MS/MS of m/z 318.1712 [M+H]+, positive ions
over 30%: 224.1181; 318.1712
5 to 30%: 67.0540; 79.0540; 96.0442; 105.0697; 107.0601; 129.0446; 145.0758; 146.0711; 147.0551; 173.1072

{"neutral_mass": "317.1640", "candidate_formulas": "C11H20F5N5 (+0.1 ppm), C15H24FNO5 (+0.2 ppm), C19H19N5 (-0.4 ppm), C16H28FNS2 (-2.5 ppm), C9H25FN5O4P (+3.5 ppm); 14 CHNOPSFCl formulas within 5 ppm", "formula": "C19H19N5", "rdbe": "13", "smiles": "c1ccc(N2CC3CCN(c4cnc5ccccc5n4)C3C2)nc1", "instrument": "Orbitrap ID-X, MSn scans merged into one pseudo-MS2", "collision_energy": "stepped or merged NCE 20/40/45/60"}
